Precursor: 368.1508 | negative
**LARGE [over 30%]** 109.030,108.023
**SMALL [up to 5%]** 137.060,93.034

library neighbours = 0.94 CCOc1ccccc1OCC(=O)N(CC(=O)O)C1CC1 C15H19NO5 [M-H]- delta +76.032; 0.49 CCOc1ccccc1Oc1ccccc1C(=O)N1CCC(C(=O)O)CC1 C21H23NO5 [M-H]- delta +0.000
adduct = [M-H]-
candidate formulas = C21H23NO5 (+1.2 ppm), C15H29Cl2N3O3 (-1.4 ppm), C13H28ClN5O3S (-5.6 ppm), C20H24N3O2P (-6.9 ppm), C19H22F3NO3 (+7.9 ppm); 67 CHNOPSFCl formulas within 10 ppm
formula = C21H23NO5
fragments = 137.060 C8H9O2-; 109.030 C6H5O2-; 108.023 C6H4O2-
smiles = CCOc1ccccc1OC1CCN(C(=O)c2ccc(C(=O)O)cc2)CC1
instrument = Bruker timsTOF Pro 2
collision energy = 60 eV
ccs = 208.1
